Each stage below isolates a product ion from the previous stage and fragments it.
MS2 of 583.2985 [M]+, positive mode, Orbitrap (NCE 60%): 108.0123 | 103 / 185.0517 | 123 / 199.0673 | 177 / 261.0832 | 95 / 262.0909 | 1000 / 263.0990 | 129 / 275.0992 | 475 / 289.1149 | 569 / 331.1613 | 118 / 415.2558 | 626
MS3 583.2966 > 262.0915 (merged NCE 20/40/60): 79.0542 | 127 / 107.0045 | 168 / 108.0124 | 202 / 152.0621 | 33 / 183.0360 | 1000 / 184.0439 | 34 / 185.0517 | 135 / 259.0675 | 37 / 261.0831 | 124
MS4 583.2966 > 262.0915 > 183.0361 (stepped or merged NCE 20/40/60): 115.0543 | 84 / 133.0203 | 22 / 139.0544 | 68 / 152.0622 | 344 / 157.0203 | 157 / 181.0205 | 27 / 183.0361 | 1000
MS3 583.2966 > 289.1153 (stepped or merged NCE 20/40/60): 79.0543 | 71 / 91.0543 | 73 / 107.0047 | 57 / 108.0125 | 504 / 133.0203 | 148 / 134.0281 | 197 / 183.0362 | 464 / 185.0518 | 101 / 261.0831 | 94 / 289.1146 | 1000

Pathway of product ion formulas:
C37H44O4P+ -(C19H29O4)-> C18H15P+ -(C6H7)-> C12H8P+
C37H44O4P+ -(C17H26O4)-> C20H18P+
Formula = C37H44O4P+
Smiles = c1(C(=O)OCCCCCCCCCCC[P+](c2ccccc2)(c2ccccc2)c2ccccc2)ccc(O)c(OC)c1
